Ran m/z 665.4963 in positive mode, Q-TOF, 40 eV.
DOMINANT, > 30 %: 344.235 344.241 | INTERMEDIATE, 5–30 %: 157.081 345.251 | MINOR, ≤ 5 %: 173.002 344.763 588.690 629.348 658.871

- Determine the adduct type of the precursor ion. [2M+Na]+
- From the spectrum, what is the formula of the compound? C17H31N5O
- Fragment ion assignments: 344.241 C17H31N5NaO+
- Functional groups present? urea; piperidine
- SMILES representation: CCN(C(=O)N1CCC(Cc2n[nH]c(C(C)C)n2)CC1)C(C)C
